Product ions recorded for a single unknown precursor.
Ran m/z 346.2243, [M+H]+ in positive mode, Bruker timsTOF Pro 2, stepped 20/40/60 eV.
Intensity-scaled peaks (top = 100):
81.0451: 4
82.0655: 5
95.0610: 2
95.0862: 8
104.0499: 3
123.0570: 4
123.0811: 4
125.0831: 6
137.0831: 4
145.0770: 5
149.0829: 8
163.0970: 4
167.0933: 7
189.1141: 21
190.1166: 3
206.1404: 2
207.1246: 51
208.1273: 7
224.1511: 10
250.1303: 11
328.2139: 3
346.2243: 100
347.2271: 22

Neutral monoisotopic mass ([M+H]+): 346.2243 - 1.0073 = 345.2170 Da
Only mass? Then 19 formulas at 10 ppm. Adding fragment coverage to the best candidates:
C18H27N5O2 +1.6 ppm, 87%
C16H32N3O3P -3.2 ppm, 83%
C17H31NO6 +5.5 ppm, 74%
C18H27N5O2 explains the most fragment signal, so it is taken as the formula (+1.6 ppm, 8 rings plus double bonds).
Main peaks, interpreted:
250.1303 C11H16N5O2+, loss of C7H12
224.1511 C10H18N5O+, loss of C8H10O
207.1246 C10H15N4O+, loss of C8H13NO
189.1141 C10H13N4+, loss of C8H15NO2
167.0933 C7H11N4O+, loss of C11H17NO
149.0829 C7H9N4+, loss of C11H19NO2
95.0862 C7H11+, loss of C11H17N5O2
The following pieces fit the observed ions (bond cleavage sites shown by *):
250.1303 *C(=O)NCC1CC(O)CN1c1cc(NC)ncn1
224.1511 *NCC1CC(O)CN1c1cc(NC)ncn1
207.1246 *CC1CC(O)CN1c1cc(NC)ncn1
189.1141 *CC1CC(*)CN1c1cc(NC)ncn1
Spectrum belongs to 2-(cyclohex-1-en-1-yl)-N-{[(2R,4R)-4-hydroxy-1-[6-(methylamino)pyrimidin-4-yl]pyrrolidin-2-yl]methyl}acetamide (C18H27N5O2); structure given as CNc1cc(N2CC(O)CC2CNC(=O)CC2=CCCCC2)ncn1.
